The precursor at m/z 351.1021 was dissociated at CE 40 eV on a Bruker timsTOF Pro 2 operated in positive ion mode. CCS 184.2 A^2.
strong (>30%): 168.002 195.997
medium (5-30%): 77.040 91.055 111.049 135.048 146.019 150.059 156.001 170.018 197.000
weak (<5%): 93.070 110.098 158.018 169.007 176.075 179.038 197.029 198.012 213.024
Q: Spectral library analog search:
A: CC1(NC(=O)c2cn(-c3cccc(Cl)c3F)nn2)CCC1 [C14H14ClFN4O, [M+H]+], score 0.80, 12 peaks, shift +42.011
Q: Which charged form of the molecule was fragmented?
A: [M+H]+
Q: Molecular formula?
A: C16H16ClFN4O2
Q: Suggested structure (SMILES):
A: c1(Cl)cccc(-n2cc(C(=O)NC3CC(O)C34CCC4)nn2)c1F
